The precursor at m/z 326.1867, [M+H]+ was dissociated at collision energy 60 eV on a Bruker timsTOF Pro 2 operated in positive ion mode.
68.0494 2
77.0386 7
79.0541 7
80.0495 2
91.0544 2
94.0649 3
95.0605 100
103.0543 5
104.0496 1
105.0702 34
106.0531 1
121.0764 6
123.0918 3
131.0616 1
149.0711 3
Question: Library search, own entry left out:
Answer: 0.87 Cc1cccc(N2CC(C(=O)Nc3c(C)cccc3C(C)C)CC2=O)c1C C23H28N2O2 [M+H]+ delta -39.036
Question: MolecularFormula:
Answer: C19H23N3O2
Question: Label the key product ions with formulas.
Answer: 121.0764 C7H9N2+, 105.0702 C8H9+, 95.0605 C5H7N2+, 79.0541 C6H7+, 77.0386 C6H5+
Question: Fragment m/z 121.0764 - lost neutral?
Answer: C12H15NO2
Question: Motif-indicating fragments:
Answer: 91.0544 = benzyl/tropylium, 77.0386 = phenyl
Question: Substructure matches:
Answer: imide; benzene ring; pyrazole
Question: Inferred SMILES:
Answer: Cc1ccccc1CCCN1C(=O)CC(Cc2cnn(C)c2)C1=O
